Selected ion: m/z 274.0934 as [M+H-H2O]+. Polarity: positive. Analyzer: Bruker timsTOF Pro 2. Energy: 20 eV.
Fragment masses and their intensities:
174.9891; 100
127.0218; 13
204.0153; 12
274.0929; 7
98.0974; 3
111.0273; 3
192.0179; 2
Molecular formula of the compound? C12H21NO3S2
Propose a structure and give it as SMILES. C(C)(CC)C(O)CNS(=O)(=O)c1cc(C)c(C)s1
